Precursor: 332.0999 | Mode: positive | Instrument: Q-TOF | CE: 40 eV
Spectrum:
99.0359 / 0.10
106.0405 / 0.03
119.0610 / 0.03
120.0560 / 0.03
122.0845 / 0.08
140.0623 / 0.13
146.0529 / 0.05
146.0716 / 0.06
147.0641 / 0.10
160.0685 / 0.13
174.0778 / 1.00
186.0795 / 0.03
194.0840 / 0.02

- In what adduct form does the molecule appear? [M+H]+
- Candidate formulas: C14H13N5O5 (+2.9 ppm), C12H15F2N5O2S (+3.5 ppm), C10H19ClFN3O6 (-6.1 ppm), C9H11F2N9O3 (-8.1 ppm), C11H14F5N3O3 (-8.8 ppm); 66 CHNOPSFCl formulas within 10 ppm
- What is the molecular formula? C12H15F2N5O2S
- Enter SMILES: Cn1cc(NS(=O)(=O)c2cnn(C3CCC3)c2)c(C(F)F)n1
- Proper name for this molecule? 1-cyclobutyl-N-[3-(difluoromethyl)-1-methyl-1H-pyrazol-4-yl]-1H-pyrazole-4-sulfonamide
